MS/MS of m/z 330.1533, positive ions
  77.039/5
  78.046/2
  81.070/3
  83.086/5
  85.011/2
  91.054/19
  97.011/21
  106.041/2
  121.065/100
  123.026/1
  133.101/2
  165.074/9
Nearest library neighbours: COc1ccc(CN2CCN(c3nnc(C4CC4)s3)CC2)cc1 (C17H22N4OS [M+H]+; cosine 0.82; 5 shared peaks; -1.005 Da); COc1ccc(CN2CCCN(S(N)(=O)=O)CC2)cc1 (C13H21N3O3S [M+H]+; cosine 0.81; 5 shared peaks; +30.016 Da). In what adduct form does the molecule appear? [M+H]+. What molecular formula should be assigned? C19H23NO2S. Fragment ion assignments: 165.074 C10H13S+, 121.065 C8H9O+, 97.011 C5H5S+, 91.054 C7H7+, 83.086 C6H11+, 77.039 C6H5+. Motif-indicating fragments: 91.054 = benzyl/tropylium; 77.039 = phenyl. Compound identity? N-[(3-methoxyphenyl)methyl]-1-(thiophen-2-yl)cyclohexane-1-carboxamide. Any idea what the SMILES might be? COc1cccc(CNC(=O)C2(c3cccs3)CCCCC2)c1. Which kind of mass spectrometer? Bruker timsTOF Pro 2. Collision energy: 40 eV. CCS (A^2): 180.1.
